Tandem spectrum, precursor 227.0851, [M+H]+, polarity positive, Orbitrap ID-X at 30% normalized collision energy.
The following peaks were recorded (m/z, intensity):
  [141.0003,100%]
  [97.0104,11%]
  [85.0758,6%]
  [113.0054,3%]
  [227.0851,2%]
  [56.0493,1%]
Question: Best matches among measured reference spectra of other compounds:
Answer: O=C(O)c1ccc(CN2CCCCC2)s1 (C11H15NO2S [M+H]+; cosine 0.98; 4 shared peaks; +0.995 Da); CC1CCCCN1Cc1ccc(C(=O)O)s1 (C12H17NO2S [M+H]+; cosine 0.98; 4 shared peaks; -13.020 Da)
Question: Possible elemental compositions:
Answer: C10H14N2O2S (+1.0 ppm), C10H11F5 (-1.2 ppm), C18H10 (-1.9 ppm), C9H16ClFO3 (+2.8 ppm); 8 CHNOPSFCl formulas within 5 ppm
Question: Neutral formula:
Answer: C10H14N2O2S
Question: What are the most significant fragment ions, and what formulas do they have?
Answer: 141.0003 C6H5O2S+; 97.0104 C5H5S+; 85.0758 C4H9N2+
Question: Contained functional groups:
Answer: carboxylic acid, secondary amine, tertiary amine, piperazine, thiophene
Question: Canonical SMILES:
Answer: O=C(O)c1ccc(CN2CCNCC2)s1
